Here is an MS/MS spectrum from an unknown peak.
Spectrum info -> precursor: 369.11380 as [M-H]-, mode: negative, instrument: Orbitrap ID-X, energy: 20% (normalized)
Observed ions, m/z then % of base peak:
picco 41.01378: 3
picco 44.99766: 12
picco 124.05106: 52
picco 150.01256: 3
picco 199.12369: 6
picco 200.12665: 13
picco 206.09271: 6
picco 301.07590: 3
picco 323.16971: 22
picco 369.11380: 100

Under [M-H]-, neutral M equals 369.11380 + 1.0073 = 370.1211 Da.
Of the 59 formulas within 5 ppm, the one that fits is C17H18N6O2S (-0.3 ppm, RDBE 12).
Product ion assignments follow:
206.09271 C10H12N3O2-, loss of C7H5N3S
124.05106 C5H6N3O-, loss of C12H11N3OS
The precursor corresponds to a C17H18N6O2S species with structure COc1cc(NC(=O)C2CCCN(c3ncnc4sccc34)C2)ncn1.
